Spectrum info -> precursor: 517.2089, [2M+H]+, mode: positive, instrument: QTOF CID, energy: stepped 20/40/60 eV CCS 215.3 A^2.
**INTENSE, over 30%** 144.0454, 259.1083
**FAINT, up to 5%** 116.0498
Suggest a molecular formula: C14H14N2O3
Exercise: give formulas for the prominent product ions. 259.1083 C14H15N2O3+, 144.0454 C9H6NO+, 116.0498 C8H6N+
Structure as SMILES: O=C(O)CN(C(=O)c1ccc2[nH]ccc2c1)C1CC1
